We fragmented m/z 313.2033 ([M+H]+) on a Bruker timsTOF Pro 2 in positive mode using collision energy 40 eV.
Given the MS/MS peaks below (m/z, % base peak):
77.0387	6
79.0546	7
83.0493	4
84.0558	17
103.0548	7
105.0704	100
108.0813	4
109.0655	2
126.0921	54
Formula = C18H24N4O
Smiles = CC(c1ccccc1)n1ccc(NC(=O)CC2CCCNC2)n1
